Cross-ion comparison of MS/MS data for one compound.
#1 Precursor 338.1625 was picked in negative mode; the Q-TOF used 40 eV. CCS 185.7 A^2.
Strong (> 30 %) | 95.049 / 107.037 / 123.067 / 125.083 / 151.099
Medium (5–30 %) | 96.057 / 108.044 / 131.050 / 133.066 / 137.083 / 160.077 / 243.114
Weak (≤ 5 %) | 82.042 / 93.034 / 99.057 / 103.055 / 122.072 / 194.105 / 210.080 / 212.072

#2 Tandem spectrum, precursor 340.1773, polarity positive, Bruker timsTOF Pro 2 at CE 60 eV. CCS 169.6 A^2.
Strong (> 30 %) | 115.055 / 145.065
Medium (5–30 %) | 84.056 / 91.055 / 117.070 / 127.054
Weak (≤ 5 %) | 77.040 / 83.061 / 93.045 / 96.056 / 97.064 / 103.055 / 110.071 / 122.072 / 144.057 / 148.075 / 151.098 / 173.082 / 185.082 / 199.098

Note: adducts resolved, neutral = 339.1698 from 338.1625 as [M-H]-, 339.1700 from 340.1773 as [M+H]+.
- Best-fit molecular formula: C18H21N5O2
- Main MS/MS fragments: from the [M+H]+ precursor, 145.065 C10H9O+; 127.054 C10H7+; 117.070 C9H9+; 115.055 C9H7+; 91.055 C7H7+
- Name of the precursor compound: 3,7-dimethyl-N-[(3-methyl-1-benzofuran-2-yl)methyl]-5H,6H,7H,8H-[1,2,4]triazolo[4,3-a]pyrazine-6-carboxamide
- Translate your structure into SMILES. Cc1c(CNC(=O)C2Cn3c(C)nnc3CN2C)oc2ccccc12
